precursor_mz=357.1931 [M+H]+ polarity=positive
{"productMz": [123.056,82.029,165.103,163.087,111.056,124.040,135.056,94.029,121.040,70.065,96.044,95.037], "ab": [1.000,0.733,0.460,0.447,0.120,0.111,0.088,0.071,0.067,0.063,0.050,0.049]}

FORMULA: C19H24N4O3
FRAGMENTS: 165.103 C9H13N2O+, 123.056 C6H7N2O+, 82.029 C4H4NO+
SMILES: Cc1noc(C)c1C(=O)N1CCC(Oc2cccnc2N2CCCC2)C1
INSTRUMENT: Bruker timsTOF Pro 2
COLLISION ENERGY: 60 eV
CCS: 182.9
